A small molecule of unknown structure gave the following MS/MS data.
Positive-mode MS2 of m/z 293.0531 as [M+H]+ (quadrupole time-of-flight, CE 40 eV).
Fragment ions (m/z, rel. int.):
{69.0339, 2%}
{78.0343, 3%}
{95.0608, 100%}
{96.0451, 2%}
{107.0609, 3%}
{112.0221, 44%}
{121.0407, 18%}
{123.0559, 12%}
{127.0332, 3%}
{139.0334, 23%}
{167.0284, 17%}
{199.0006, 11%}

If [M+H]+ is correct, the neutral compound is 293.0531 - 1.0073 = 292.0458 Da.
Taking C12H12N4OS2 from the 68 candidates at 10 ppm (+2.0 ppm error, RDBE 9).
Key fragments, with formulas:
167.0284 C7H7N2OS+, loss of C5H6N2S
139.0334 C6H7N2S+, loss of C6H6N2OS
123.0559 C6H7N2O+, loss of C6H6N2S2
121.0407 C6H5N2O+, loss of C6H8N2S2
95.0608 C5H7N2+, loss of C7H6N2OS2
Compound: O=C(CSc1nnc(C2CC2)s1)Nc1ccncc1; Formula: C12H12N4OS2
